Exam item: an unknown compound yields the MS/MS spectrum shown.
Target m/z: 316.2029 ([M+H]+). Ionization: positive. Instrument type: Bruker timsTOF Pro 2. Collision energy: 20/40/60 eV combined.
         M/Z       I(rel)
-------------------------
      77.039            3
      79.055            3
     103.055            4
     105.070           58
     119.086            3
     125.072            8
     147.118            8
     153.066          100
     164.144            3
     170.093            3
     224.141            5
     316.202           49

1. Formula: C18H25N3O2
2. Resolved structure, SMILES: Cc1noc(CCCC(=O)NCC(C)(C)c2ccccc2C)n1
